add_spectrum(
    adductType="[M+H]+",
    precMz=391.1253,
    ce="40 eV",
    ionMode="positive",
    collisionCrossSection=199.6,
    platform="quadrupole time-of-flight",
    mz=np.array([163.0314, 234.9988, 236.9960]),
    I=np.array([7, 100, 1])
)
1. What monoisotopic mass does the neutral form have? 390.1169
2. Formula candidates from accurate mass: C20H23ClN2O2S (+2.9 ppm), C12H18F4N4O6 (+4.6 ppm), C13H20FN6O5P (-9.4 ppm); 155 CHNOPSFCl formulas within 10 ppm
3. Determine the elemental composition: C20H23ClN2O2S
4. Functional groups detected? amide, benzene ring, piperidine, thiophene, aryl chloride
5. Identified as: N-{1-[5-(3-chlorophenyl)-4-methylthiophene-2-carbonyl]piperidin-4-yl}-N-methylacetamide
6. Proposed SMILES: CC(=O)N(C)C1CCN(C(=O)c2cc(C)c(-c3cccc(Cl)c3)s2)CC1
